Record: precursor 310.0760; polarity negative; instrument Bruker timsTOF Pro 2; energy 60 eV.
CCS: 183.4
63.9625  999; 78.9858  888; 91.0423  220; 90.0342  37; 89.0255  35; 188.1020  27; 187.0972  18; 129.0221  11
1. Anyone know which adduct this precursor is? [M-H]-
2. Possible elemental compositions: C14H17NO5S (+1.7 ppm), C15H10FN5O2 (+4.6 ppm), C11H16ClF2N3O3 (-5.0 ppm); 54 CHNOPSFCl formulas within 10 ppm
3. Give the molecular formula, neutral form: C14H17NO5S
4. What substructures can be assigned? carboxylic acid; amide; sulfone; benzene ring
5. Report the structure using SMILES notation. c1c(NC(=O)C2(CC)CC2)cc(C(=O)O)cc1S(C)(=O)=O
6. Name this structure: 3-(1-ethylcyclopropaneamido)-5-methanesulfonylbenzoic acid
